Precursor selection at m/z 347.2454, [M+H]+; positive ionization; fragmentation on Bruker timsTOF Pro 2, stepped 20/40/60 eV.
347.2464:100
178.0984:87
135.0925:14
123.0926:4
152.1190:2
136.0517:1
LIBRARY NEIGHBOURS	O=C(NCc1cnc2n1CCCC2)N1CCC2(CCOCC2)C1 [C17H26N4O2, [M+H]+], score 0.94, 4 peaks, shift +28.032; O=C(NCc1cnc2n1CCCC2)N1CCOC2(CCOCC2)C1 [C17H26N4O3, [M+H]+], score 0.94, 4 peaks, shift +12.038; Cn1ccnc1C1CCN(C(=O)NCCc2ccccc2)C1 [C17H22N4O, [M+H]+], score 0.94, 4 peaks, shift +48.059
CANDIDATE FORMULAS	C16H31FN4O3 (+0.3 ppm), C17H35N2O3P (-1.2 ppm), C18H35ClN2O2 (-1.7 ppm), C19H30N4O2 (+3.6 ppm); 15 CHNOPSFCl formulas within 10 ppm
FORMULA	C19H30N4O2
GROUPS	urea; imidazole
SMILES	O=C(NCc1cnc2n1CCCC2)NC1CCC2(CCOCC2)CC1
